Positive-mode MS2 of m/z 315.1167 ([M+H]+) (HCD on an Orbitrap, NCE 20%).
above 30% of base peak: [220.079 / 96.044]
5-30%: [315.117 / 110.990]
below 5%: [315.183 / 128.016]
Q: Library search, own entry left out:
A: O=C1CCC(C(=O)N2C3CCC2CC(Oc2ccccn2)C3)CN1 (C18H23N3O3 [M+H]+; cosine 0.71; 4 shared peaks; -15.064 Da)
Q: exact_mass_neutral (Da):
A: 314.1089
Q: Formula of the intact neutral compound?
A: C17H18N2O2S
Q: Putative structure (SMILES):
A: O=C(c1ccsc1)N1C2CCC1CC(Oc1cccnc1)C2
